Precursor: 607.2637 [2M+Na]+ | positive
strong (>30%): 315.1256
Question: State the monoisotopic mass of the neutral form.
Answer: 292.1358
Question: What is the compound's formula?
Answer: C14H20N4OS
Question: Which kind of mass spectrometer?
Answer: Bruker timsTOF Pro 2
Question: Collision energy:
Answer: 20 eV
Question: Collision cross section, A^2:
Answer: 240.8
